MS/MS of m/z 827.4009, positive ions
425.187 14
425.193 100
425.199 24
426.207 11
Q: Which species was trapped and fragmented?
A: [2M+Na]+
Q: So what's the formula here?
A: C24H26N4O2
Q: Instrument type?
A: Bruker timsTOF Pro 2
Q: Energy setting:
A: 20 eV
Q: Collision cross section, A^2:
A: 280.8
